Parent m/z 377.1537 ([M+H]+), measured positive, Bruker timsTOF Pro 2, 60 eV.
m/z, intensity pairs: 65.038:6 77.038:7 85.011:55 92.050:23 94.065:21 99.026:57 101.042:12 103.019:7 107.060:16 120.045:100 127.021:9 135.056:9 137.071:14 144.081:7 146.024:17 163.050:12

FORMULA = C19H24N2O4S
NAME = 3-({[4-(cyclopentylcarbamoyl)phenyl]carbamoyl}methyl)thiolane-3-carboxylic acid
SMILES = O=C(CC1(C(=O)O)CCSC1)Nc1ccc(C(=O)NC2CCCC2)cc1
